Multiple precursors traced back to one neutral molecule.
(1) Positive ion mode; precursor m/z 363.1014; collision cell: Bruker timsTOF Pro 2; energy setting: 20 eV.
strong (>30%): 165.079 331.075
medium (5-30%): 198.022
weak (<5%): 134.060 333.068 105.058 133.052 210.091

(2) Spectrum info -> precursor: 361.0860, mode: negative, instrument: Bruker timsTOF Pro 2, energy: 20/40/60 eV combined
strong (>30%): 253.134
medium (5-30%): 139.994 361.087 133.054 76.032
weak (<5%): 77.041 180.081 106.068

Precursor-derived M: 362.0941 from 363.1014 as [M+H]+, 362.0933 from 361.0860 as [M-H]-.
1. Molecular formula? C17H18N2O5S
2. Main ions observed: from the [M+H]+ precursor, 331.075 C16H15N2O4S+; 198.022 C8H8NO3S+; 165.079 C9H11NO2+
3. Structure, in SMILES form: c1(N(C)S(=O)(=O)c2ccc(C(=O)NC)cc2)ccccc1C(=O)OC
